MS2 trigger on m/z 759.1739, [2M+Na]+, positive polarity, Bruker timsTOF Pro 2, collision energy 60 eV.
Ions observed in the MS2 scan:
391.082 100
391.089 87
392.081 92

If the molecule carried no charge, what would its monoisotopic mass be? 368.0939. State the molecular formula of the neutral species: C17H18ClFN2O4. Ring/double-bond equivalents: 9.
